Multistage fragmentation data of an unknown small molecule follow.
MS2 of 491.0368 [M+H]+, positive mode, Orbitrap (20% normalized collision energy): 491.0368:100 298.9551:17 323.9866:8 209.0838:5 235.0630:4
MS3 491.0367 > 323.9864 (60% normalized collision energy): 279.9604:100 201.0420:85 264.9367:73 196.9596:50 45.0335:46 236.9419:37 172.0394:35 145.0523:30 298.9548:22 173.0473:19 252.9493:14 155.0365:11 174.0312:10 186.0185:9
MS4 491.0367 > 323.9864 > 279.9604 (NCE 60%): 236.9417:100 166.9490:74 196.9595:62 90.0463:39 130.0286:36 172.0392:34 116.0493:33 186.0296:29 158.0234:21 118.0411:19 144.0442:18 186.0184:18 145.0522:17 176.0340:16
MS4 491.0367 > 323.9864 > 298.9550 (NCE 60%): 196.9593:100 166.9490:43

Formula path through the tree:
C22H21BrClN2O4+ -(C9H10ClN)-> C13H11BrNO4+ -(C2H4O)-> C11H7BrNO3+
Question: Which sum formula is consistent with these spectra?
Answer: C22H20BrClN2O4
Question: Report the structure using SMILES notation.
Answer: COc1cc(Br)cc2cc(C(=O)N3CCN(c4ccc(C)c(Cl)c4)CC3)c(=O)oc12
